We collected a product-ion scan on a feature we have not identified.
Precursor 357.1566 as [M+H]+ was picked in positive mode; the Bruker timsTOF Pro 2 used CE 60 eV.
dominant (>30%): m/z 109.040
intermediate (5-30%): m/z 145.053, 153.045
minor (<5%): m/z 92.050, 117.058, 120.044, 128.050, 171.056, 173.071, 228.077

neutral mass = 356.1485
precursor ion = C18H21N4O4+
fragments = 171.056 C10H7N2O+; 153.045 C10H5N2+; 109.040 C5H5N2O+
formula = C18H20N4O4
rdbe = 11
groups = carboxylic acid; amide; benzene ring; piperidine; pyrazole
smiles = N1(C(=O)c2cccc(NC(=O)c3cnn(C)c3)c2)CCCCC1C(=O)O
